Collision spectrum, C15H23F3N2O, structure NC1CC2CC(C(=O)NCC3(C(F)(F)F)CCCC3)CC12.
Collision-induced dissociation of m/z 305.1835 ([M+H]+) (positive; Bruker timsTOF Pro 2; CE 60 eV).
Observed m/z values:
77.0396 (0.24) 91.0550 (0.62) 93.0708 (0.12) 95.0297 (0.20)[C6H4F+] 103.0363 (0.12)[C5H5F2+] 109.0454 (1.00) 111.0608 (0.80)[C7H8F+] 131.0675 (0.18)[C7H9F2+]
CCS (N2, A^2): 174.5
